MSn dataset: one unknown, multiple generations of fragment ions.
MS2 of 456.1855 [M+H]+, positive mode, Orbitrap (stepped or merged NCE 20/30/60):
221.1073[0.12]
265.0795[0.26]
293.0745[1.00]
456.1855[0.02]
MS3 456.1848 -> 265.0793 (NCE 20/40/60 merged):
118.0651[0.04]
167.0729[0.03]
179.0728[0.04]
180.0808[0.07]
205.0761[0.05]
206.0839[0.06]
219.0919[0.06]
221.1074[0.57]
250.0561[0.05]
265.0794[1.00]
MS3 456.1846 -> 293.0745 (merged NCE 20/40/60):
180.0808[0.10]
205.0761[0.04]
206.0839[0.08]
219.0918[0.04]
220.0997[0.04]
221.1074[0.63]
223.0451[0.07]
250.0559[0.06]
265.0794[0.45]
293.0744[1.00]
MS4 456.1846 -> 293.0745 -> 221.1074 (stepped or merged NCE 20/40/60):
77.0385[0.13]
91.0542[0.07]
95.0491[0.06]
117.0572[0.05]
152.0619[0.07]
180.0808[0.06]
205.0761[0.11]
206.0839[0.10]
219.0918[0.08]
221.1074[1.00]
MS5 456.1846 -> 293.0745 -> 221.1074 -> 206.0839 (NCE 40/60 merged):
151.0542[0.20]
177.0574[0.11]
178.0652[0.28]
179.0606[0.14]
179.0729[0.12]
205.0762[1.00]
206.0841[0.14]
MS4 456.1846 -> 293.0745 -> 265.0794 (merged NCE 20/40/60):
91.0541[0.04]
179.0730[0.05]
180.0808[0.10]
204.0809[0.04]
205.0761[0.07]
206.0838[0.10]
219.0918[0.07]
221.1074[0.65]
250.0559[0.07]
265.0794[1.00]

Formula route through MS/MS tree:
C26H26N5OS+ -(C10H13N3O)-> C16H13N2S+
C26H26N5OS+ -(C9H13N3)-> C17H13N2OS+ -(CO)-> C16H13N2S+
{"formula": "C26H25N5OS", "name": "1-{8-METHYL-6-PHENYL-4H,5H,6H-THIENO[2,3-E]INDAZOLE-2-CARBONYL}-4-(PYRIDIN-2-YL)PIPERAZINE", "smiles": "Cc1nn(-c2ccccc2)c2c1-c1sc(C(=O)N3CCN(c4ccccn4)CC3)cc1CC2"}
